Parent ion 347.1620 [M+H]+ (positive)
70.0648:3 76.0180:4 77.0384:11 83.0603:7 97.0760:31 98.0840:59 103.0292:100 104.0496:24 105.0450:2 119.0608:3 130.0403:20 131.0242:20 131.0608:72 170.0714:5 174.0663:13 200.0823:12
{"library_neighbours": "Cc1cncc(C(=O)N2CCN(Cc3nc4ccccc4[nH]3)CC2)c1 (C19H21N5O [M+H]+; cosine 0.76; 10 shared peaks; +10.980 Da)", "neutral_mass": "346.1542", "candidate_formulas": "C19H18N6O (+1.5 ppm), C18H31ClS2 (-2.4 ppm), C8H21ClF2N10O (-2.6 ppm), C14H28ClFO6 (-3.2 ppm), C20H23FO4 (-9.6 ppm); 65 CHNOPSFCl formulas within 10 ppm", "formula": "C19H18N6O", "precursor_ion": "C19H19N6O+", "diagnostic_ions": "77.0384 = phenyl", "groups": "amide; tertiary amine; nitrile; benzene ring; pyridine; piperazine; imidazole", "smiles": "N#Cc1ccc(C(=O)N2CCN(Cc3nc4ccccc4[nH]3)CC2)nc1", "instrument": "Bruker timsTOF Pro 2", "collision_energy": "60 eV", "ccs": "185.0"}
